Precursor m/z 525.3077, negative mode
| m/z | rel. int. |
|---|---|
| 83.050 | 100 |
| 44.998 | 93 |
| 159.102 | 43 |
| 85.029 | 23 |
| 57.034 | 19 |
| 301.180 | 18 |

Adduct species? [M+HCOO]-. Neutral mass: 480.3087. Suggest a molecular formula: C27H44O7. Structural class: Bile acids, alcohols and derivatives. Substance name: 20-HYDROXYECDYSONE. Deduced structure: CC(C)(O)CCC(O)C(C)(O)C1CCC2(O)C3=CC(=O)C4CC(O)C(O)CC4(C)C3CCC12C. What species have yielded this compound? Rhaponticum carthamoides, Ajuga reptans, Rhaponticum integrifolium and 96 more. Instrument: Orbitrap ID-X. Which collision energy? NCE 60.
